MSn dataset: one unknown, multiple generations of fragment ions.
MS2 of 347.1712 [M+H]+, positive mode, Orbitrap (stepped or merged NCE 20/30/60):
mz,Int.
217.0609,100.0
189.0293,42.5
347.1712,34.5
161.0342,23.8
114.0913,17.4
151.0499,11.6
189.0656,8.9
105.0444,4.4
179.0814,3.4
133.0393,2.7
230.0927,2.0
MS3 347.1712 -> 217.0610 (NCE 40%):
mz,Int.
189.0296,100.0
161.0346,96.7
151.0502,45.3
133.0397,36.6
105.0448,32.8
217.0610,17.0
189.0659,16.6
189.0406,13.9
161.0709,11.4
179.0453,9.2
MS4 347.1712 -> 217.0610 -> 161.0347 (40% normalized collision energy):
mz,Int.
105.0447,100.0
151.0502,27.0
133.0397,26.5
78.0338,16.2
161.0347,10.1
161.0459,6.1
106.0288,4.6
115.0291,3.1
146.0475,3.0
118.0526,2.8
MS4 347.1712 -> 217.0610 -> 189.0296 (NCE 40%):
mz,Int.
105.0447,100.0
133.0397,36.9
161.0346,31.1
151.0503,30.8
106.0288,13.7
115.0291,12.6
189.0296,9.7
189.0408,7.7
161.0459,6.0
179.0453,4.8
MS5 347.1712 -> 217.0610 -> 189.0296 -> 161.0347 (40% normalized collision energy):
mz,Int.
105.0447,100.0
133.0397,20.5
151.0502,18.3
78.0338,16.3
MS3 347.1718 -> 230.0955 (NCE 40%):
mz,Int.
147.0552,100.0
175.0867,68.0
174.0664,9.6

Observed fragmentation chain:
C17H23N4O4+ -(C6H14N2O)-> C11H9N2O3+ -(C3H4O)-> C8H5N2O2+
C17H23N4O4+ -(C6H14N2O)-> C11H9N2O3+ -(C2H4)-> C9H5N2O3+ -(CO)-> C8H5N2O2+
formula	C17H22N4O4
smiles	CCn1c(=O)c(=O)[nH]c2cc(C(=O)NCC3CN(C)CCO3)ccc21
